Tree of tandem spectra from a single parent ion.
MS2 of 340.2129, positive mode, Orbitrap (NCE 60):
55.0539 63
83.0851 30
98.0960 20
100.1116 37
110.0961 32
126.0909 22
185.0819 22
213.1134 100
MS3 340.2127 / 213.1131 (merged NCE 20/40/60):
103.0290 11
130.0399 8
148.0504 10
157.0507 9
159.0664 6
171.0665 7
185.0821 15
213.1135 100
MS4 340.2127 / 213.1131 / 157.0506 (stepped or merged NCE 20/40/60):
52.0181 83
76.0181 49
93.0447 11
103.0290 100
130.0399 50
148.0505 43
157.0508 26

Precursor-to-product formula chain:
C19H26N5O+, minus C7H13NO gives C12H13N4+, minus C4H8 gives C8H5N4+
Ionized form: [M+H]+. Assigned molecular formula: C19H25N5O. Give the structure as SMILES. c1(N2CCCC(C(=O)N3CCCC(C)C3)C2)cnc2nccnc2c1. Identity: 3-(3-METHYLPIPERIDINE-1-CARBONYL)-1-{PYRIDO[2,3-B]PYRAZIN-7-YL}PIPERIDINE.
